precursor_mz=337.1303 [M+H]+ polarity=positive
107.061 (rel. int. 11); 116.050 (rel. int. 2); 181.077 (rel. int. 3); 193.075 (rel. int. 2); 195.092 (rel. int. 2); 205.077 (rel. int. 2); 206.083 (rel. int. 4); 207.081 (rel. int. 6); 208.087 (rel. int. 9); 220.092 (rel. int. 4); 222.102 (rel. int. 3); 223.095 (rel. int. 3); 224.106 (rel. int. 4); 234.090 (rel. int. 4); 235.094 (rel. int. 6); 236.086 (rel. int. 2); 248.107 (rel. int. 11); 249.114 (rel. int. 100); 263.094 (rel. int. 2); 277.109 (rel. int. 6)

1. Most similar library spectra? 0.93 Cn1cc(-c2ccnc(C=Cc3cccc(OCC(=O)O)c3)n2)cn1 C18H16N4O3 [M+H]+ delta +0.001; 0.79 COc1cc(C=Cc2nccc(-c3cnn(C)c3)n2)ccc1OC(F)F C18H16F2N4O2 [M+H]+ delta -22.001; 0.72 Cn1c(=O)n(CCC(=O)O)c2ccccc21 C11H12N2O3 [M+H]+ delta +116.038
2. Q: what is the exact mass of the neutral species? 336.1222
3. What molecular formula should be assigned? C18H16N4O3
4. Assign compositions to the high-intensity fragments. 277.109 C16H13N4O+, 249.114 C15H13N4+, 181.077 C12H9N2+, 107.061 C6H7N2+
5. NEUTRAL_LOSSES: C2H4O2 (acetic acid) to 277.109
6. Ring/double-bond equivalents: 13
7. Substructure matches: carboxylic acid, benzene ring, pyrazole, pyrimidine
8. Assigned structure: Cn1cc(-c2ccnc(C=Cc3ccc(OCC(=O)O)cc3)n2)cn1
9. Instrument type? Bruker timsTOF Pro 2
10. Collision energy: 60 eV
11. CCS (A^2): 189.9
